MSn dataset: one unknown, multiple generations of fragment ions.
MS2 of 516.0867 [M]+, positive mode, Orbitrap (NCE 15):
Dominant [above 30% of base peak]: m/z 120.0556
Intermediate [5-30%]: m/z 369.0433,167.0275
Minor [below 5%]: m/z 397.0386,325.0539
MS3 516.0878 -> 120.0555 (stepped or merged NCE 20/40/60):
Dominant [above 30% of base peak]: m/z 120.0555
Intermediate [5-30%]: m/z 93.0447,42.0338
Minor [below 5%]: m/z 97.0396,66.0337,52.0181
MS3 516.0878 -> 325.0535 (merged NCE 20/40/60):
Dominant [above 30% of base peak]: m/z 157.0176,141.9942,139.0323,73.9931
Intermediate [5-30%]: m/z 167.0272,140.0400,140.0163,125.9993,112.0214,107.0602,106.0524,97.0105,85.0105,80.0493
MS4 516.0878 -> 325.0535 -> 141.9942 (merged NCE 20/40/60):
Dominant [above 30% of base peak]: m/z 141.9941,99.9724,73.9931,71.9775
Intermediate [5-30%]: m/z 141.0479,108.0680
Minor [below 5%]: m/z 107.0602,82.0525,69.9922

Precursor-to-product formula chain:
C19H18N9O5S2+ -(C13H12N6O5S2)-> C6H6N3+
C19H18N9O5S2+ -(C8H5N3O3)-> C11H13N6O2S2+ -(C8H11N2OS)-> C3H2N4OS+
Question: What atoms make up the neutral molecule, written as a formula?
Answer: C19H18N9O5S2+
Question: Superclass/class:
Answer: Organoheterocyclic compounds > Lactams > Beta lactams
Question: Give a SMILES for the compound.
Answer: CON=C(C(=O)NC1C(=O)N2C(C(=O)O)=C(C[n+]3ccn4ncccc43)CSC12)c1nsc(N)n1
Question: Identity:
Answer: Cefozopran
